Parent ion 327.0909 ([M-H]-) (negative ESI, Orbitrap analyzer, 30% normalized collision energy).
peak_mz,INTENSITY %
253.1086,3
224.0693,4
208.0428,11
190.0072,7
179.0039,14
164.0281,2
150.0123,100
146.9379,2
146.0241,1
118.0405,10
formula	C16H16N4O2S
groups	amide; thioether; benzene ring; pyridine
smiles	c1cccc2nnc(SCC(=O)Nc3ccc(OCC)cc3)n12
